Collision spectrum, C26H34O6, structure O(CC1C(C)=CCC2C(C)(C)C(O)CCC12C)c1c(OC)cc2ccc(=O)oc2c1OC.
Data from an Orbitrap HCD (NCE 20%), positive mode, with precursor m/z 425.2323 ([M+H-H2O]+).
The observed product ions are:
95.0856 26
109.1013 22
133.1014 18
161.1328 11
175.1489 16
203.1800 56
209.0453 19
223.0609 100
